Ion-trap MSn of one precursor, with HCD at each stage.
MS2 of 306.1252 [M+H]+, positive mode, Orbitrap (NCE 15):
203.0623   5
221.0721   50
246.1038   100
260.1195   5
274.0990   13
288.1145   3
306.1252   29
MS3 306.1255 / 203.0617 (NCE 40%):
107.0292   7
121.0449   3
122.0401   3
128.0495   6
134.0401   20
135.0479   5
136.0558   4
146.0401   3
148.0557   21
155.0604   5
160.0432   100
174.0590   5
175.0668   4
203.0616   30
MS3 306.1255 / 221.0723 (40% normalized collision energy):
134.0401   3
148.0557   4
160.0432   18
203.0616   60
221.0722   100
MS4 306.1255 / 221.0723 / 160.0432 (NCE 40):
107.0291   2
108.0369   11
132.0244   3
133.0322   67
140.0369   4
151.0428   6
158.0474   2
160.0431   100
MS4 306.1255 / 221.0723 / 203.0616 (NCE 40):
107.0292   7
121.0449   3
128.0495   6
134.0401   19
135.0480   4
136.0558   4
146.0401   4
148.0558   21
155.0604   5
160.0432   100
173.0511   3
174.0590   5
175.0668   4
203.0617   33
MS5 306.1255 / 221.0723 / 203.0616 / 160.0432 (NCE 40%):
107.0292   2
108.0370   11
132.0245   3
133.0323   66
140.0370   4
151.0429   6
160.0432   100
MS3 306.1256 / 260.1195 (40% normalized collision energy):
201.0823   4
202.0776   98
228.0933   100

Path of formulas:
C15H17FN3O3+, minus C4H9NO2 gives C11H8FN2O+
C15H17FN3O3+, minus CH2O2 gives C14H15FN3O+
What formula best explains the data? C15H16FN3O3. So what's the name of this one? methyl (2S)-2-{[1-(3-fluorophenyl)-5-methyl-1H-pyrazol-3-yl]formamido}propanoate. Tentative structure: COC(=O)C(C)NC(=O)c1cc(C)n(-c2cccc(F)c2)n1.
